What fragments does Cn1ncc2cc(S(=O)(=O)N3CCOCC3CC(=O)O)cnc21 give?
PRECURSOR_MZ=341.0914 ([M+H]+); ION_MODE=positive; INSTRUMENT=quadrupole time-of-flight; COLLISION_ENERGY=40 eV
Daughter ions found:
132.0560 ; intensité 100 = C7H6N3+
196.0185 ; intensité 62 = C7H6N3O2S+
160.0624 ; intensité 25
148.0511 ; intensité 23
84.0450 ; intensité 11 = C4H6NO+
86.0607 ; intensité 10 = C4H8NO+
180.0233 ; intensité 8 = C7H6N3OS+
134.0715 ; intensité 7 = C7H8N3+
120.0563 ; intensité 5 = C6H6N3+
150.0669 ; intensité 5
281.0713 ; intensité 3 = C11H13N4O3S+
105.0454 ; intensité 3
CCS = 172.4
